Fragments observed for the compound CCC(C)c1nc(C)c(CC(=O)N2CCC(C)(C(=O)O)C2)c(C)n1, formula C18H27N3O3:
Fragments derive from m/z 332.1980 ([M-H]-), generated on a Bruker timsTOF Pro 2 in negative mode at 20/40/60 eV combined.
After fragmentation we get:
332.197 36 C18H26N3O3-
203.119 27 C12H15N2O-
177.139 24 C11H17N2-
173.073 3 C10H9N2O-
128.072 100 C6H10NO2-
